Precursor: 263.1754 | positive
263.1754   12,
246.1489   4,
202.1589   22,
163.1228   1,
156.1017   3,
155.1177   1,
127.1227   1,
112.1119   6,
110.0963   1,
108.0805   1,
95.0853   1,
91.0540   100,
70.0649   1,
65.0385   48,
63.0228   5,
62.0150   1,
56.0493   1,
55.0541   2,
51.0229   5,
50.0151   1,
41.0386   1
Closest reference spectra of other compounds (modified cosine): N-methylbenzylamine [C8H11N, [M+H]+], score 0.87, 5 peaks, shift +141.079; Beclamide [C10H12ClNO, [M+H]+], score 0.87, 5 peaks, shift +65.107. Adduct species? [M+H]+. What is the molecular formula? C15H22N2O2. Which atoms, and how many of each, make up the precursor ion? C15H23N2O2+. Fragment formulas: 202.1589 C14H20N+; 112.1119 C7H14N+; 91.0540 C7H7+; 65.0385 C5H5+; 51.0229 C4H3+. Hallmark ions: 91.0540 = benzyl/tropylium. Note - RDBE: 6. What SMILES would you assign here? C1N(C(=O)OCc2ccccc2)CC(N)CC1(C)C. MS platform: Orbitrap ID-X, MSn scans merged into one pseudo-MS2. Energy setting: stepped or merged NCE 20/30/40/60.
